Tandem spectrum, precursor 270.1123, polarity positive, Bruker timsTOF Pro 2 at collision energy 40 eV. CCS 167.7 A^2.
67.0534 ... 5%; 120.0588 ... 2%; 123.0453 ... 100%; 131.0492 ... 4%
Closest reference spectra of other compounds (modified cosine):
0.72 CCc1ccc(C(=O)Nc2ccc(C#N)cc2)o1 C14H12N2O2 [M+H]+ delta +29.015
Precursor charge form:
[M+H-H2O]+
What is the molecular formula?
C16H17NO4
What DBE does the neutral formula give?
9
Q: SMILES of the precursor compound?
CCc1ccc(C(=O)Nc2ccc(CCC(=O)O)cc2)o1
